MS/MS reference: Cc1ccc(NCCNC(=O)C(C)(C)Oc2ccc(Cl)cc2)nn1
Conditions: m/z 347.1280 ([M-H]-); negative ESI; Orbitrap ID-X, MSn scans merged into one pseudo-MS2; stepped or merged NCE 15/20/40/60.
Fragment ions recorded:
Big peaks [over 30%]: [108.0567 [C5H6N3-] 126.0115 261.0911]
Mid-size peaks [5 to 30%]: [122.0723 [C6H8N3-] 126.9949 [C6H4ClO-]]
Small peaks [up to 5%]: [52.0191 [C3H2N-] 93.0458 [C5H5N2-] 109.0401]
